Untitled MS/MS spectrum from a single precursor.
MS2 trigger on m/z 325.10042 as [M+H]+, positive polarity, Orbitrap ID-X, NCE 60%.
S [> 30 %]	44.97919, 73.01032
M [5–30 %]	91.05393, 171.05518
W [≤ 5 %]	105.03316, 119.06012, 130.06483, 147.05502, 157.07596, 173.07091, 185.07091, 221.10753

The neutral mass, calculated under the [M+H]+ assumption, is 325.10042 - 1.0073 = 324.0931 Da.
Q: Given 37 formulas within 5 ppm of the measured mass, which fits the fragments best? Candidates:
C18H16N2O2S -0.3 ppm, 100%
C9H18FN6O2PS -0.7 ppm, 100%
C8H14F2N8O2S +0.9 ppm, 100%
C11H13FN8OS +4.4 ppm, 100%
Tie-break: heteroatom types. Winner C18H16N2O2S (-0.3 ppm, RDBE 12); runner-up C8H14F2N8O2S needs more element kinds.
Peak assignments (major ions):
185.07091 C11H9N2O+, loss of C7H8OS
173.07091 C10H9N2O+, loss of C8H8OS
171.05518 C10H7N2O+, loss of C8H10OS
157.07596 C10H9N2+, loss of C8H8O2S
147.05502 C8H7N2O+, loss of C10H10OS
105.03316 C7H5O+, loss of C11H12N2OS; benzoyl
91.05393 C7H7+, loss of C11H10N2O2S
73.01032 C3H5S+, loss of C15H12N2O2
44.97919 CHS+, loss of C17H16N2O2
The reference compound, O=C(Cn1c(=O)n(CC2CS2)c2ccccc21)c1ccccc1, has the formula C18H16N2O2S.
